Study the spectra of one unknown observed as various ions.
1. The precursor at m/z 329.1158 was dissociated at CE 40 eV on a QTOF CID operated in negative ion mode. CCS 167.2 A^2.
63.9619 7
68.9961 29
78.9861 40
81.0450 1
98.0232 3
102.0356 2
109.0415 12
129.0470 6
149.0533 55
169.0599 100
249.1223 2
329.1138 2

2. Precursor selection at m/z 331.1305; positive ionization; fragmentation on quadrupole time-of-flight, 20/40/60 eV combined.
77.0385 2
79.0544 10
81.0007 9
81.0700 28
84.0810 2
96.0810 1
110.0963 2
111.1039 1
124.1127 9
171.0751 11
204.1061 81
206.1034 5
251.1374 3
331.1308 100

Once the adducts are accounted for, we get 330.1231 from 329.1158 as [M-H]-, 330.1232 from 331.1305 as [M+H]+.
1. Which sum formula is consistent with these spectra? C12H21F3N2O3S
2. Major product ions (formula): from the [M+H]+ precursor, 204.1061 C9H18NO2S+, 171.0751 C5H10F3N2O+, 81.0700 C6H9+, 81.0007 CH5O2S+, 79.0544 C6H7+
3. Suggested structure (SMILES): CN(CC(=O)NCC(F)(F)F)C1CCCCC1S(C)(=O)=O
